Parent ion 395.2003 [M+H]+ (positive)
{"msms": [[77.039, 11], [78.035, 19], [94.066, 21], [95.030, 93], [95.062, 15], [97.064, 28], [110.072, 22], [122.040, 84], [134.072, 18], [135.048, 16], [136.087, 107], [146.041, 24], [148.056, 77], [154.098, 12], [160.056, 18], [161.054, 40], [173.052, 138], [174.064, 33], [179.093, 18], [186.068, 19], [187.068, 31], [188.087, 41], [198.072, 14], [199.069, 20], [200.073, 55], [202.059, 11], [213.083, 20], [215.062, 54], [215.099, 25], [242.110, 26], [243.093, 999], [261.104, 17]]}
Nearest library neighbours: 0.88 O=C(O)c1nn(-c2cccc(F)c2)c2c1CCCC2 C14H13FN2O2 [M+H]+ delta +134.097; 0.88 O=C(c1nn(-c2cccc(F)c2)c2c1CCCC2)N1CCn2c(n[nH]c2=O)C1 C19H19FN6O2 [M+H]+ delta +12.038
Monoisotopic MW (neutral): 394.1917
Molecular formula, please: C21H23FN6O
Report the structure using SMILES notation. Cc1nnc2n1CC(NC(=O)c1nn(-c3cccc(F)c3)c3c1CCCC3)CC2
Which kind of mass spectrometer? Bruker timsTOF Pro 2
Which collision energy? 60 eV
Collision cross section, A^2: 203.5
